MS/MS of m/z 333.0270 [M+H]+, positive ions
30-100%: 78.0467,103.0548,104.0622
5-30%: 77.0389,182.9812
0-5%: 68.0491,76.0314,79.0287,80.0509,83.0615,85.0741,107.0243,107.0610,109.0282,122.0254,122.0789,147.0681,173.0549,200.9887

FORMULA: C12H17BrN2O2S
FRAGMENTS: 182.9812 C8H8Br+; 104.0622 C8H8+; 103.0548 C8H7+; 77.0389 C6H5+
NAME: (3R)-1-(4-bromo-2,5-dimethylbenzenesulfonyl)pyrrolidin-3-amine
SMILES: Cc1cc(S(=O)(=O)N2CCC(N)C2)c(C)cc1Br
INSTRUMENT: Bruker timsTOF Pro 2
COLLISION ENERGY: 60 eV
CCS: 171.9
